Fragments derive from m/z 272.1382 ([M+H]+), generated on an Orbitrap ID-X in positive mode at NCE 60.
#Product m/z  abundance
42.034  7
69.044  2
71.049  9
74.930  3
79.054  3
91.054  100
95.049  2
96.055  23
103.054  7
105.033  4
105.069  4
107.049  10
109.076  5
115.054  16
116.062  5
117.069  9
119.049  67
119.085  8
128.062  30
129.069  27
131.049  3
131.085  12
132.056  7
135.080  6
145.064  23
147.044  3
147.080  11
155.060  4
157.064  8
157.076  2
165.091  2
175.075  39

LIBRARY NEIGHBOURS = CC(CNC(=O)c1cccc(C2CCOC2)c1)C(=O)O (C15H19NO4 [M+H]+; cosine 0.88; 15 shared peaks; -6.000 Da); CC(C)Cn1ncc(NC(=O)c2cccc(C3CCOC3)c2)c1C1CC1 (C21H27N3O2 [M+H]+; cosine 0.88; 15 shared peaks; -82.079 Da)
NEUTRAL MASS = 271.1321
FORMULA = C15H17N3O2
FRAGMENTS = 175.075 C11H11O2+, 119.049 C8H7O+, 91.054 C7H7+
GROUPS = amide; benzene ring; pyrazole
SMILES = Cn1cc(NC(=O)c2cccc(C3CCOC3)c2)cn1
